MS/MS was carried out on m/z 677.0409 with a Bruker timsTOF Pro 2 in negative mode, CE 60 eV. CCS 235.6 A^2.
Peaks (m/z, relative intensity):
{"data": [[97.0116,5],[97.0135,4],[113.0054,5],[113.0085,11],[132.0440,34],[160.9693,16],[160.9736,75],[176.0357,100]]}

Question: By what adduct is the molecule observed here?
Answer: [2M-H]-
Question: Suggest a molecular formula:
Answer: C14H13NO5S2
Question: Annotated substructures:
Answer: carboxylic acid, amide, sulfone, benzene ring, thiophene
Question: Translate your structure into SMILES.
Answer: O=C(NCc1cccc(C(=O)O)c1)c1sccc1S(C)(=O)=O
